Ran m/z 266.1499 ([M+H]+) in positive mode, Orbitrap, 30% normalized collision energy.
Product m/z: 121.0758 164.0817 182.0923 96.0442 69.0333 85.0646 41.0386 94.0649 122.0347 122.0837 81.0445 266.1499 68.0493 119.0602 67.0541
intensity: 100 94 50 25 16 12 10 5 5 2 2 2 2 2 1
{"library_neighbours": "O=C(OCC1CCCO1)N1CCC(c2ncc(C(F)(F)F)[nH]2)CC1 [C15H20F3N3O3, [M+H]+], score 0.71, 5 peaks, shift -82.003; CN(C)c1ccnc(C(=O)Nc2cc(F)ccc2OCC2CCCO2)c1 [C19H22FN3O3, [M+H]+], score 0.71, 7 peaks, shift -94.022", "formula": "C13H19N3O3", "fragments": "182.0923 C8H12N3O2+; 164.0817 C8H10N3O+; 121.0758 C7H9N2+; 96.0442 C5H6NO+; 69.0333 C4H5O+", "smiles": "O=C(NOC1CCCCO1)C1CCCn2nccc21"}
